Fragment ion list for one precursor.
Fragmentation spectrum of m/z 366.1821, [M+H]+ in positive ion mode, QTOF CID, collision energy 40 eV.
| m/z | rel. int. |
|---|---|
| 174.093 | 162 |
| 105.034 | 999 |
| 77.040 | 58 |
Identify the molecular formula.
C21H23N3O3
Canonical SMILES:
O=C(NCCNC(=O)C1CCCN1C(=O)c1ccccc1)c1ccccc1
Putative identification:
N-{2-[(1-benzoylpyrrolidin-2-yl)formamido]ethyl}benzamide
